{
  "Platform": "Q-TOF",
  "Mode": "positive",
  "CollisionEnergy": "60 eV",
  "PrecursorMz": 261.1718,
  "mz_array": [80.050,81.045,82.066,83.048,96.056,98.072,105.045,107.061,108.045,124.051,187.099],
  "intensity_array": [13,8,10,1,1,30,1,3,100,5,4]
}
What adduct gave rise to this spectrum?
[M+H]+
Deduce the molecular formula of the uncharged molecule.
C14H20N4O
Structure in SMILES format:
CCC(C)n1nc(NC(=O)c2cc[nH]c2C)cc1C
